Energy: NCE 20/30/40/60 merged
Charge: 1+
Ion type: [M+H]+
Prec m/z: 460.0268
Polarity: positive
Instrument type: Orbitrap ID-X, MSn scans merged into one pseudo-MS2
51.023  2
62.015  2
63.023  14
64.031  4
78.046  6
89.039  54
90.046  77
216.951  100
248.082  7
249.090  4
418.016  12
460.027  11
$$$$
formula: C18H14IN5O2
smiles: n1onc(-c2nc3ccccc3n2Cc2cccc(I)c2)c1NC(C)=O
name: N-{4-[1-(3-iodobenzyl)-1H-benzimidazol-2-yl]-1,2,5-oxadiazol-3-yl}acetamide
